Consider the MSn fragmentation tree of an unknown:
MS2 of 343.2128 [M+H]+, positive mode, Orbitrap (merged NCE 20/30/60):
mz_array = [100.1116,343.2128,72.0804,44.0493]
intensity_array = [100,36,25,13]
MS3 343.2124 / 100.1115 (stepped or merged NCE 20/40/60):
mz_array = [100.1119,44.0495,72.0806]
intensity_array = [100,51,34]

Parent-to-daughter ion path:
C19H27N4O2+, minus C13H13N3O2 gives C6H14N+
formula	C19H26N4O2
smiles	n1c(C)c(C(=O)OCC)n2c3ccccc3n(CCN(CC)CC)c12
